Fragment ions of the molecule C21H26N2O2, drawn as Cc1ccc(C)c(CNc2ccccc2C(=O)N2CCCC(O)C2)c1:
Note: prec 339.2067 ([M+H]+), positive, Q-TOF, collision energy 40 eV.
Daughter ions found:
91.055 8 C7H7+
117.070 3 C9H9+
119.086 100 C9H11+
132.045 22 C8H6NO+
223.100 4 C15H13NO+
238.123 13 C16H16NO+
Collision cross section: 180.4
